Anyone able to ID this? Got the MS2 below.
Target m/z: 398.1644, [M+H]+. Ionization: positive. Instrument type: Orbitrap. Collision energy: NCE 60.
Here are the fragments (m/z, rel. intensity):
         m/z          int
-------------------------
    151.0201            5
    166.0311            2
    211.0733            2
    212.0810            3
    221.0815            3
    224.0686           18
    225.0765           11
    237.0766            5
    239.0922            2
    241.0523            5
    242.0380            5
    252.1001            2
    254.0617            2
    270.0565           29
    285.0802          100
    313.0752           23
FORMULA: C20H23N5O2S
SMILES: COc1ccccc1-n1ncc2c(C)nnc(SCC(=O)N3CCCCC3)c21
